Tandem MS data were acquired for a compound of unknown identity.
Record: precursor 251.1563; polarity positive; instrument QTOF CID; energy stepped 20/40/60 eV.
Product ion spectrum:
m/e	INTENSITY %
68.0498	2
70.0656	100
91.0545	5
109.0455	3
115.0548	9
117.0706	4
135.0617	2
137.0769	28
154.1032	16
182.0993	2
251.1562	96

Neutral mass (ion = [M+H]+): 251.1563 - 1.0073 = 250.1490 Da.
Q: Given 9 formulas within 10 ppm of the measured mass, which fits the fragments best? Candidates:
C14H19FN2O +3.5 ppm, 100%
C14H22N2S -5.4 ppm, 72%
C7H16F2N8 +9.7 ppm, 94%
The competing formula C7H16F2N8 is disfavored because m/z 182.0993, explained by C14H19FN2O as C10H13FNO+, is not a subformula ion of it.
Preferred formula C14H19FN2O -- +3.5 ppm, RDBE 6, strongest fragment support.
Interpretation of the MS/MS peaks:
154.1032 C9H13FN+, loss of C5H7NO
137.0769 C9H10F+, loss of C5H10N2O
91.0545 C7H7+, loss of C7H13FN2O; benzyl/tropylium
70.0656 C4H8N+, loss of C10H12FNO; pyrrolinium (proline/pyrrolidine immonium)
The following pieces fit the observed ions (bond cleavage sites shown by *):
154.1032 *NCCc1ccc(F)c(C)c1
137.0769 *CCc1ccc(F)c(C)c1
91.0545 *c1ccc(*)c(C)c1
70.0656 *C1CCCN1
ID: Cc1cc(CCNC(=O)C2CCCN2)ccc1F  FORMULA: C14H19FN2O
